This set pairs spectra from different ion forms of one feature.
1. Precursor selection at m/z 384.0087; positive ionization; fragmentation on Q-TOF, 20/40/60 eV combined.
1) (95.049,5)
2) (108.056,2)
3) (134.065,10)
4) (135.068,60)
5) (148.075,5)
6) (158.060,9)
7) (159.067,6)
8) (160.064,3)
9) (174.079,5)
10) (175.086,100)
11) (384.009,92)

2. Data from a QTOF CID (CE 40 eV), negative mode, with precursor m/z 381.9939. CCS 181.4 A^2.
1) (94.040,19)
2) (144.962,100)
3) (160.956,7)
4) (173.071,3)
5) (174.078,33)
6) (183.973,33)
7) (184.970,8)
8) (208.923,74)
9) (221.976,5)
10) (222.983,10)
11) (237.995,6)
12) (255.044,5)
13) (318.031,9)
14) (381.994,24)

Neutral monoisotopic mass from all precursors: 383.0014 from 384.0087 as [M+H]+, 383.0012 from 381.9939 as [M-H]-.
1. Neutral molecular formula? C14H11Cl2N5O2S
2. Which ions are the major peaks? from the [M+H]+ precursor, 174.079 C8H8N5+; 159.067 C8H7N4+
3. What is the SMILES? Cc1cc(NS(=O)(=O)c2cc(Cl)cc(Cl)c2)n(-c2ncccn2)n1
